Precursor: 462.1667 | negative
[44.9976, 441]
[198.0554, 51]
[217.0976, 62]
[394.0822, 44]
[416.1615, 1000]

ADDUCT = [M+HCOO]-
FORMULA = C24H23N3O4
GROUPS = amide; methoxy; benzene ring; furan; pyrazole
SMILES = COc1ccc(OC)c(-c2cc(C(=O)NCc3ccc(-c4ccoc4)cc3)n(C)n2)c1
INSTRUMENT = Orbitrap ID-X
COLLISION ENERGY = 20% (normalized)
